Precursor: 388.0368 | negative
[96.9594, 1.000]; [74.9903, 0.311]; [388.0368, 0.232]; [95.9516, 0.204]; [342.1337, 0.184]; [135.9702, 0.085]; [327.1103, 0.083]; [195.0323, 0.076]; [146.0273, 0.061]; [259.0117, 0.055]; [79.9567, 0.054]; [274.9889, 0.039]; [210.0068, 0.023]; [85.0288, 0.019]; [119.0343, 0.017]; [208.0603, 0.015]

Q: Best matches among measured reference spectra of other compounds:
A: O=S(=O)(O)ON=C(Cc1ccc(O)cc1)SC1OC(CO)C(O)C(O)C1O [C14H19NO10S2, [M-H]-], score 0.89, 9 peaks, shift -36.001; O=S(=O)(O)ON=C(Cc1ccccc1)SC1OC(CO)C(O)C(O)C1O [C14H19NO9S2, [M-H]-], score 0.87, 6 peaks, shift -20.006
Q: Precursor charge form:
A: [M-H]-
Q: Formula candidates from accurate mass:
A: C10H14F3N5O4S2 (+0.4 ppm), C11H19NO10S2 (-2.5 ppm), C13H22ClFNO3PS2 (-2.7 ppm), C12H16Cl2F3N5S (-3.8 ppm), C24H8FN3S (+4.6 ppm); 103 CHNOPSFCl formulas within 5 ppm
Q: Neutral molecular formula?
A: C11H19NO10S2
Q: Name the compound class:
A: Organooxygen compounds
Q: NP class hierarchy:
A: Amino acids and Peptides / Amino acid glycosides / Glucosinolates
Q: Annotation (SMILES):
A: C=CC(O)CC(=NOS(=O)(=O)O)SC1OC(CO)C(O)C(O)C1O
Q: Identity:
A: Progoitrin
Q: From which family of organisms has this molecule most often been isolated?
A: Brassicaceae
Q: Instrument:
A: Orbitrap ID-X
Q: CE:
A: NCE 30%
